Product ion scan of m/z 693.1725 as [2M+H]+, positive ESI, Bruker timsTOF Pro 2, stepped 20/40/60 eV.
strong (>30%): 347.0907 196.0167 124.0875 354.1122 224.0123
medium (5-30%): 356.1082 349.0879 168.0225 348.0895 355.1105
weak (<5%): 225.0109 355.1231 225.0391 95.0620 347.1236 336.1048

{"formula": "C16H15ClN4O3", "name": "6-chloro-4-(2-oxo-2-{1H,4H,5H,6H,7H-pyrazolo[3,4-c]pyridin-6-yl}ethyl)-3,4-dihydro-2H-1,4-benzoxazin-3-one", "smiles": "O=C(CN1C(=O)COc2ccc(Cl)cc21)N1CCc2cn[nH]c2C1"}
